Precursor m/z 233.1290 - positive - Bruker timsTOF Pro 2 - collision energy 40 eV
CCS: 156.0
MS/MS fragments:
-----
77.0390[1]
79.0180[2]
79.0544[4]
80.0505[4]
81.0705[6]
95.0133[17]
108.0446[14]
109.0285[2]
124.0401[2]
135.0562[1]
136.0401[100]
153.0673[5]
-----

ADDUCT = [M+H-H2O]+
CANDIDATE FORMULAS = C13H18N2O3 (+2.2 ppm), C8H19ClN6O (+5.6 ppm), C13H18F4 (-8.7 ppm); 10 CHNOPSFCl formulas within 10 ppm
FORMULA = C13H18N2O3
SMILES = Cn1cc(C(=O)NCC2(O)CCCC2)ccc1=O
NAME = N-[(1-hydroxycyclopentyl)methyl]-1-methyl-6-oxo-1,6-dihydropyridine-3-carboxamide
